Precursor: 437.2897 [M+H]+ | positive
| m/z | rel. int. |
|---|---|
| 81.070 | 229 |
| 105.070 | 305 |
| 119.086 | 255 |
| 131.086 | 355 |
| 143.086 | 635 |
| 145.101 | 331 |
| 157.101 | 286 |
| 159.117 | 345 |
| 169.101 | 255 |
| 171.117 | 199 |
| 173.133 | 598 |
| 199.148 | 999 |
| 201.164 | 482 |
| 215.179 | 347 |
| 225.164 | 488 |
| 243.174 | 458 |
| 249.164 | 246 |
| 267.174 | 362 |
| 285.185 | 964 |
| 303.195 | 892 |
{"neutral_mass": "436.2825", "formula": "C25H40O6", "fragments": "303.195 C19H27O3+, 285.185 C19H25O2+, 199.148 C15H19+", "class": "Medium-chain hydroxy acids and derivatives", "smiles": "O(C(=O)C(C)(C)CC)C1CC(C)C=C2C=CC(C)C(CCC(O)CC(O)CC(=O)O)C21", "name": "Simvastatin acid", "instrument": "Orbitrap ID-X", "collision_energy": "NCE 15/20/60 merged"}
